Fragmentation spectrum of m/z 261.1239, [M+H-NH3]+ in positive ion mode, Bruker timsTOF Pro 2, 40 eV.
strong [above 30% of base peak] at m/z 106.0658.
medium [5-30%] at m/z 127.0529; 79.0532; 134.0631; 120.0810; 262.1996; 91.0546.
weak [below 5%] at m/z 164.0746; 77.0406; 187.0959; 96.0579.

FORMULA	C14H19N3O3
SMILES	CCc1ccnc(C(=O)N2CC(OC)CC2C(N)=O)c1
